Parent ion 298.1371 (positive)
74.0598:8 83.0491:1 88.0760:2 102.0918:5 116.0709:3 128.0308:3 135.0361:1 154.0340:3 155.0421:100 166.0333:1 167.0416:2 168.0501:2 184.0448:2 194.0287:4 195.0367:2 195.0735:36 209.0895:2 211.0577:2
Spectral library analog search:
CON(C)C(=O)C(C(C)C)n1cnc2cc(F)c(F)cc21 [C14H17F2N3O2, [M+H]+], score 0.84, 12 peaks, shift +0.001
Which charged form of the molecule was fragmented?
[M+H]+
Neutral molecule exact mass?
297.1289
What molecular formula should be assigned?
C14H17F2N3O2
Annotated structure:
CCONC(=O)C(C(C)C)n1cnc2cc(F)c(F)cc21
Name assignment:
2-(5,6-difluoro-1H-1,3-benzodiazol-1-yl)-N-ethoxy-3-methylbutanamide
Instrument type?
Bruker timsTOF Pro 2
Energy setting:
40 eV
CCS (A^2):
165.1
